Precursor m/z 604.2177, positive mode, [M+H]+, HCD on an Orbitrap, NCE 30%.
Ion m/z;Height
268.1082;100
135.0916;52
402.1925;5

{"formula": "C32H28F3N5O4", "smiles": "CCOc1ccc(-n2c(C(C)N(Cc3cccnc3)C(=O)Cc3ccc(OC(F)(F)F)cc3)nc3ncccc3c2=O)cc1"}
